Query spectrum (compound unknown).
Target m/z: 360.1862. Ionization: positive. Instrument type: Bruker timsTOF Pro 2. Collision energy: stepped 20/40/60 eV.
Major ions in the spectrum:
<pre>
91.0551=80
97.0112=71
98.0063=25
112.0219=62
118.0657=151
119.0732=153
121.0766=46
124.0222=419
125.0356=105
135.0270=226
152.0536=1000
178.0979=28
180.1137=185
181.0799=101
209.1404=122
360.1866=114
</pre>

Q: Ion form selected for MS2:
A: [M+H]+
Q: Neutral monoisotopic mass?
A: 359.1780
Q: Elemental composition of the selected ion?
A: C18H26N5OS+
Q: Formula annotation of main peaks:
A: 209.1404 C10H17N4O+, 181.0799 C9H13N2S+, 180.1137 C9H14N3O+, 152.0536 C8H10NS+, 135.0270 C8H7S+, 124.0222 C6H6NS+, 119.0732 C8H9N+, 118.0657 C8H8N+
Q: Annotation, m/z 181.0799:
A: C9H13N2S+
Q: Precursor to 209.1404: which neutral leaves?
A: C8H9NS
Q: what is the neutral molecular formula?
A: C18H25N5OS
Q: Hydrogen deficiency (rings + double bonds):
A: 9
Q: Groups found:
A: lactam, secondary amine, pyrazole, thiazole
Q: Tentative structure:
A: CN1C(=O)CC(CNCc2cnc(C3CCC3)s2)C1c1cnn(C)c1
